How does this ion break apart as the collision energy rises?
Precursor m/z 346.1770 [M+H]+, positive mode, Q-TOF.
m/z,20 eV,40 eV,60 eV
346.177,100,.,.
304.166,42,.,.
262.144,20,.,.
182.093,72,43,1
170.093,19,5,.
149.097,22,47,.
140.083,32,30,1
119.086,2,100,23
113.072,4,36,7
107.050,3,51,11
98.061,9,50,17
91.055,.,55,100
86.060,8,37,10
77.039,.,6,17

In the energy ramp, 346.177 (C18H24N3O4+) starts as the base peak and 91.055 (C7H7+) ends as it.
fragments	304.166 C16H22N3O3+, 262.144 C15H20NO3+, 182.093 C8H12N3O2+, 170.093 C7H12N3O2+, 149.097 C10H13O+, 140.083 C6H10N3O+, 119.086 C9H11+, 113.072 C5H9N2O+
formula	C18H23N3O4
smiles	Cc1nc(C2CN(C(=O)COc3cccc(C(C)C)c3)CCO2)no1
